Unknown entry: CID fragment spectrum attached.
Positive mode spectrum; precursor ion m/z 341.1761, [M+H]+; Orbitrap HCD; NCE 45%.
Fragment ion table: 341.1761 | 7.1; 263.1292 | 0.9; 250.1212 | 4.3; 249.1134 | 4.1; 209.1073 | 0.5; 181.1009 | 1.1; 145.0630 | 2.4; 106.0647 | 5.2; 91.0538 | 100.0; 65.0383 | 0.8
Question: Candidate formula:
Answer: C22H20N4
Question: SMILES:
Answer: c1ccc(CNc2nc(NCc3ccccc3)c3ccccc3n2)cc1
Question: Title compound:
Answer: DBeQ
